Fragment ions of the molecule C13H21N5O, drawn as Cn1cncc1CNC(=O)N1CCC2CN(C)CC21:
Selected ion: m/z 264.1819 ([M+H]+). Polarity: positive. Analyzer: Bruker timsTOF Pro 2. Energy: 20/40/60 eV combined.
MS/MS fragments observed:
82.0648 2 [C5H8N+]
83.0605 30 [C4H7N2+]
95.0607 72 [C5H7N2+]
96.0681 17 [C5H8N2+]
96.0805 3 [C6H10N+]
110.0957 3 [C7H12N+]
125.1071 2 [C7H13N2+]
127.1232 26 [C7H15N2+]
138.0667 100 [C6H8N3O+]
153.1025 13 [C8H13N2O+]
168.1133 4 [C8H14N3O+]
264.1821 21 [C13H22N5O+]
CCS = 166.5
